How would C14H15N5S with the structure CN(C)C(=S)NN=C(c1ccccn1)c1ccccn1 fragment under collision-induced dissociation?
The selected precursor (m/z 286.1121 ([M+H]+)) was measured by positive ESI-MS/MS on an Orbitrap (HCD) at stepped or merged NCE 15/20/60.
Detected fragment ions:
large, >30% | 79.0415 [C5H5N+], 183.0794 [C11H9N3+], 241.0549 [C12H9N4S+]
medium, 5-30% | 55.0416, 95.0365, 105.0447 [C6H5N2+]
small, <5% | 54.0337
